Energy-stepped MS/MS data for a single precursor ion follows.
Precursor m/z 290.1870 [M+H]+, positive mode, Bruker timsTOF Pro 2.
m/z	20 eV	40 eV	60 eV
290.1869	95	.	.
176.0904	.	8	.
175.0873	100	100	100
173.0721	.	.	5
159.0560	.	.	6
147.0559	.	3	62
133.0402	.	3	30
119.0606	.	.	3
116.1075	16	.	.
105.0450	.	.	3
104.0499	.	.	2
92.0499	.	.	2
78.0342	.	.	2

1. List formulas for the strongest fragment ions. 175.0873 C10H11N2O+, 147.0559 C8H7N2O+, 133.0402 C7H5N2O+, 116.1075 C6H14NO+
2. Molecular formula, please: C16H23N3O2
3. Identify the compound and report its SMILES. CCOC1CCN(C(=O)Nc2cnc3c(c2)CCCC3)C1
